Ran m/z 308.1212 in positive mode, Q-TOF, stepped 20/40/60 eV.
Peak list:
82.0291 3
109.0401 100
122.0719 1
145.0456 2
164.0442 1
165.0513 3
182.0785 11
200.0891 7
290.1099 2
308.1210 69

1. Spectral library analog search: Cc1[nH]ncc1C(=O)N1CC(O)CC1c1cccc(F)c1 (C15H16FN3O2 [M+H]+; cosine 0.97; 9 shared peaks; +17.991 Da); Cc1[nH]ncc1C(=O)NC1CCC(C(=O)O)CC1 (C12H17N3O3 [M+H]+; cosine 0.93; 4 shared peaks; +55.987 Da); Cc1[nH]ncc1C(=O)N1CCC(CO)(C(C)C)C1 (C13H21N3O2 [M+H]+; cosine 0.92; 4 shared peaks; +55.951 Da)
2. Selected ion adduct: [M+H]+
3. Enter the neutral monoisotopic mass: 307.1132
4. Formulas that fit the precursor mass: C10H18F5N3S (-0.8 ppm), C15H15F2N3O2 (+2.2 ppm), C13H20F2NO3P (-3.1 ppm), C12H19ClF5N (+4.2 ppm), C11H21ClF3NO3 (-7.4 ppm); 38 CHNOPSFCl formulas within 10 ppm
5. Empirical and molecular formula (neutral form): C15H15F2N3O2
6. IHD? 9
7. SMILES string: Cc1[nH]ncc1C(=O)N1CC(O)CC1c1cc(F)ccc1F
